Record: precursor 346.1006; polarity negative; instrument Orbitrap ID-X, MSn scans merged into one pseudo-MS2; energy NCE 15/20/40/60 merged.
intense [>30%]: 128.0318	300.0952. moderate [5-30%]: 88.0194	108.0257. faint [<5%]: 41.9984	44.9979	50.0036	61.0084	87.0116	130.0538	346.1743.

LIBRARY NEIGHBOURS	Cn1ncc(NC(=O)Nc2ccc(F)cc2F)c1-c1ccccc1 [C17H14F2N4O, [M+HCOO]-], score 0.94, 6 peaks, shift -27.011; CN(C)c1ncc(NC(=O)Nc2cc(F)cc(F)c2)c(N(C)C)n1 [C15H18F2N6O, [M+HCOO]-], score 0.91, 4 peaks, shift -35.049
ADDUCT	[M+HCOO]-
CANDIDATE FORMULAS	C9H21FN3O3PS (-0.4 ppm), C10H15N5O6 (+0.5 ppm), C16H13F2N3O (-0.9 ppm); 22 CHNOPSFCl formulas within 5 ppm
FORMULA	C16H13F2N3O
RDBE	11
GROUPS	urea, benzene ring, indole, aryl fluoride
SMILES	Cn1cc(NC(=O)Nc2ccc(F)c(F)c2)c2ccccc21
